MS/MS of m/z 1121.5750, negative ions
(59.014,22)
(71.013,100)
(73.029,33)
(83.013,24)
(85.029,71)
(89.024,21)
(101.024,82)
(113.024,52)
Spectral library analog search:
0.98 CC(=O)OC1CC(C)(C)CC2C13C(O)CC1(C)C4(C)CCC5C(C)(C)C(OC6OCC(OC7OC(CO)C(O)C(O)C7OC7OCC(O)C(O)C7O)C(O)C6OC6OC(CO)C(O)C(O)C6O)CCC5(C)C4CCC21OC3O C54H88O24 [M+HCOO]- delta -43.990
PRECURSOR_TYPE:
[M+HCOO]-
Elemental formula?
C53H88O22
What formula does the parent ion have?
C54H89O24-
What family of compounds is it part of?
Triterpenoids
Classification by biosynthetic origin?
Terpenoids > Triterpenoids
Any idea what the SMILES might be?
CC1OC(OC2C(OC3COC(OC4CCC5(C)C(CCC6(C)C5CCC57OCC8(CCC(C)(CO)CC85)C(O)CC67C)C4(C)C)C(OC4OC(CO)C(O)C(O)C4O)C3O)OC(CO)C(O)C2O)C(O)C(O)C1O
Name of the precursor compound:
ardisicrenoside A
Which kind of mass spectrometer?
Orbitrap ID-X
Which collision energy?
NCE 60
